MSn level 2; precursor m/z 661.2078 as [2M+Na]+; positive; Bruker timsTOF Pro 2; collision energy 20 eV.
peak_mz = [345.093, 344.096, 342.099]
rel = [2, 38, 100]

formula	C16H18ClN3O2
precursor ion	C32H36Cl2N6NaO4+
